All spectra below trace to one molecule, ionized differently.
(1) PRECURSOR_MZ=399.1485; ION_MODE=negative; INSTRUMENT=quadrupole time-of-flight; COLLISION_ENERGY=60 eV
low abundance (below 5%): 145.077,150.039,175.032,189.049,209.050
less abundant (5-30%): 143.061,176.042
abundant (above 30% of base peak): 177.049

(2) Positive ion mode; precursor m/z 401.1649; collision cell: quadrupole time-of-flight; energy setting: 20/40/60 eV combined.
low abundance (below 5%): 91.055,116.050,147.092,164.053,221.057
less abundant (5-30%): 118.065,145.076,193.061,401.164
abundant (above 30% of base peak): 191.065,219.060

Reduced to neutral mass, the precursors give 400.1558 from 399.1485 as [M-H]-; 400.1576 from 401.1649 as [M+H]+.
Question: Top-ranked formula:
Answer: C20H24N4O3S
Question: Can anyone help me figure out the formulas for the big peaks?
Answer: from the [M-H]- precursor, 177.049 C9H9N2S-; 176.042 C9H8N2S-; 150.039 C8H8NS-; 143.061 C9H7N2-
Question: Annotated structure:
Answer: Cc1nc(SCC(=O)N2CC(=O)NC(=O)C23CCCCC3)c(C#N)c(C)c1C
